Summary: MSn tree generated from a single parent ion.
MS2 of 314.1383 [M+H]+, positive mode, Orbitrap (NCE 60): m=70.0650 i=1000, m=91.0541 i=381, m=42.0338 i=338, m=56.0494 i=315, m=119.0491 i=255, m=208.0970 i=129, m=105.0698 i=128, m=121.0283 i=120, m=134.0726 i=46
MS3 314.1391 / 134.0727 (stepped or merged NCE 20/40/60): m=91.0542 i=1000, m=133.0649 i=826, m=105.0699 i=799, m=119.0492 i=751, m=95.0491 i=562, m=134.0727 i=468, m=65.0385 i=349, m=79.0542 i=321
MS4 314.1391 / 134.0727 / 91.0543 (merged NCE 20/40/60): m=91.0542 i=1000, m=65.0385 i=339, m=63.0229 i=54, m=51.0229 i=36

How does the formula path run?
C18H20NO4+, minus C9H10NO3 gives C9H10O+, minus C2H3O gives C7H7+
FORMULA	C18H19NO4
SMILES	O=C(O)c1cccc(OCCN2CCOc3ccccc3C2)c1
